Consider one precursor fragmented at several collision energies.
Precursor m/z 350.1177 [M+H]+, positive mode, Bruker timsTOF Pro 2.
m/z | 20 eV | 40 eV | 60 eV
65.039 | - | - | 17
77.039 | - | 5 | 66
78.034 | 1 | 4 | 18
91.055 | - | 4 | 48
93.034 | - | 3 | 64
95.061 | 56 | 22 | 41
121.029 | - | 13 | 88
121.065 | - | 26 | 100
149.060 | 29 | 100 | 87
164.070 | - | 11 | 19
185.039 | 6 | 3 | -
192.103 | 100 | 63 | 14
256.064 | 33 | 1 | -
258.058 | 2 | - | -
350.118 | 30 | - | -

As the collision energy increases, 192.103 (C11H14NO2+) gives way to 121.065 (C8H9O+) as the dominant ion.
Which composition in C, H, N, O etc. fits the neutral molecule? C16H19N3O4S. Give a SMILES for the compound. S(=O)(=O)(CCNC(=O)c1cccc(OCC)c1)Nc1ccccn1.
